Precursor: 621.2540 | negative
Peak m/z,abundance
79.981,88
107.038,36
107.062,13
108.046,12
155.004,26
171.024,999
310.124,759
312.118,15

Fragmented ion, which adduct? [2M-H]-
Neutral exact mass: 311.1304
Molecular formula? C14H21N3O3S
Proposed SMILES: Cc1ncc(S(N)(=O)=O)cc1C(=O)NCC1(C(C)C)CC1
Name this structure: 2-methyl-N-{[1-(propan-2-yl)cyclopropyl]methyl}-5-sulfamoylpyridine-3-carboxamide
Instrument: Bruker timsTOF Pro 2
Collision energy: 60 eV
CCS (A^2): 238.1
